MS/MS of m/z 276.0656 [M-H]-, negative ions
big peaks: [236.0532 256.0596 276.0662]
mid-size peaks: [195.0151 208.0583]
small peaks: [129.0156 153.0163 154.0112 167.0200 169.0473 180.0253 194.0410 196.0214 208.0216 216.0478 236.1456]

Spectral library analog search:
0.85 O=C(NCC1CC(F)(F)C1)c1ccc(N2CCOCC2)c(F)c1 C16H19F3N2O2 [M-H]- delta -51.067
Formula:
C12H11F4NO2
Top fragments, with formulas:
256.0596 C12H9F3NO2-; 236.0532 C12H8F2NO2-; 208.0583 C11H8F2NO-
So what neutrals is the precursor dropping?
FH (hydrogen fluoride) to 256.0596
SMILES:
O=C(c1c(O)cc(F)cc1F)N(CC(F)F)C1CC1
What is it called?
N-cyclopropyl-N-(2,2-difluoroethyl)-2,4-difluoro-6-hydroxybenzamide
MS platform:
Bruker timsTOF Pro 2
Energy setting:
20 eV
CCS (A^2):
149.8
